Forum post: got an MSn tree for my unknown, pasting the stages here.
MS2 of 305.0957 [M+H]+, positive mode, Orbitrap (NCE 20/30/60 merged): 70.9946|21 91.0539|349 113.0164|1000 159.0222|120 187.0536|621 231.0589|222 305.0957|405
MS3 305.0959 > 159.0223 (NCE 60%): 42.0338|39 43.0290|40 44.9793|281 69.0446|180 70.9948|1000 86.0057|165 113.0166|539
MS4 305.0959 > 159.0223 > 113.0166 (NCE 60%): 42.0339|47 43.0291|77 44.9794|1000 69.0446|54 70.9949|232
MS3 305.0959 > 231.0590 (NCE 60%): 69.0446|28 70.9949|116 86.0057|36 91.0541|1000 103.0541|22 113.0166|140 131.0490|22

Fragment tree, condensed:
C15H17N2O3S+ -(C10H10O)-> C5H7N2O2S+ -(CH2O2)-> C4H5N2S+
C15H17N2O3S+ -(C3H6O2)-> C12H11N2OS+
1. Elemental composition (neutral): C15H16N2O3S
2. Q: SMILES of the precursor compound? CCOC(=O)Cc1csc(NC(=O)Cc2ccccc2)n1
